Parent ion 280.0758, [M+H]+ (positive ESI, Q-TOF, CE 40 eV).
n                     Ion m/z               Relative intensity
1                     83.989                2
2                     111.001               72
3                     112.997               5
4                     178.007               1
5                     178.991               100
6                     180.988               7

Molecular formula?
C12H13N3O3S
Any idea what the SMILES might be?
O=C(NCC1CCCO1)c1cnc2sccn2c1=O
